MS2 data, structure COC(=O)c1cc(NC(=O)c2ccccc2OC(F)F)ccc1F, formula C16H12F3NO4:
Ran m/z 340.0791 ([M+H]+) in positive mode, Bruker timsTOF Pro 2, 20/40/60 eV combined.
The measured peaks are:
65.0392 (3), 93.0138 (2), 93.0338 (10), 121.0288 (100), 137.0036 (4), 138.0113 (4), 153.0349 (4), 157.0453 (3), 180.0459 (2), 184.0562 (3), 185.0628 (2), 200.0522 (16), 213.0589 (2), 240.0461 (3), 308.0535 (4), 320.0734 (41)
